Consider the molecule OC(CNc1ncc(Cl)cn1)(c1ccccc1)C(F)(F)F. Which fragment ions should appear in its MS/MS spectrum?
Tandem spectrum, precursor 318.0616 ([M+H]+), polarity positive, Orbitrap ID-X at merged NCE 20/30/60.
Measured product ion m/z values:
91.0538 ... 67 [C7H7+]
121.0443 ... 24
127.0349 ... 29 [C7H5F2+]
130.0163 ... 42 [C4H5ClN3+]
131.0002 ... 175
140.0005 ... 40 [C5H3ClN3+]
154.0161 ... 20 [C6H5ClN3+]
173.0505 ... 31
191.0611 ... 73
230.0476 ... 21 [C12H9ClN3+]
240.0320 ... 101
244.0678 ... 26 [C13H8F2N3+]
259.0304 ... 60 [C13H7ClFN3+]
260.0383 ... 434 [C13H8ClFN3+]
280.0447 ... 1000 [C13H9ClF2N3+]
300.0510 ... 401 [C13H10ClF3N3+]
318.0615 ... 360 [C13H12ClF3N3O+]
